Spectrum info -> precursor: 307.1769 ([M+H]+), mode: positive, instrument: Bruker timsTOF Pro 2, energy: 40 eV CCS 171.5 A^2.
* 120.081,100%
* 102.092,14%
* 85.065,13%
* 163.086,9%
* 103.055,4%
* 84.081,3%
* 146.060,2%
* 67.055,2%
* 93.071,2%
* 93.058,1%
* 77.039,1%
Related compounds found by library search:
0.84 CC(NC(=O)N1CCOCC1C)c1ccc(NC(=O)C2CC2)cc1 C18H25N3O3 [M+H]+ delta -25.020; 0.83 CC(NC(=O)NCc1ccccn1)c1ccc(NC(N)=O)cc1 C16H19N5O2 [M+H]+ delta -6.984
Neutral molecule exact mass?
306.1692
Candidate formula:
C15H22N4O3
Annotated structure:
CC(NC(=O)NCC1CCCO1)c1ccc(NC(N)=O)cc1
Any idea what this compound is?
1-{1-[4-(carbamoylamino)phenyl]ethyl}-3-[(oxolan-2-yl)methyl]urea
